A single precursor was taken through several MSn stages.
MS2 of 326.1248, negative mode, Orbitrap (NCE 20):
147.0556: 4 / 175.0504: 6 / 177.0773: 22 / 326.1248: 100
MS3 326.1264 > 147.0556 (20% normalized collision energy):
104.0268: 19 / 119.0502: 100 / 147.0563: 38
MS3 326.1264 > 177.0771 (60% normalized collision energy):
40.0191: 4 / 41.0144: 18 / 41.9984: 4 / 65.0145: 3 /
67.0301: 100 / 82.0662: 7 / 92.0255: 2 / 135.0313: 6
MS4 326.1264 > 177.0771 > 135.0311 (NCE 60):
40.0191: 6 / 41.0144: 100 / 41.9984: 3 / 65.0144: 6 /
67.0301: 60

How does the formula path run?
C16H16N5O3- -(C8H9N3O2)-> C8H7N2O-
{"adduct": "[M-H]-", "formula": "C16H17N5O3", "smiles": "COc1cccc(-c2nnc(NC(=O)c3ccnn3C(C)C)o2)c1"}
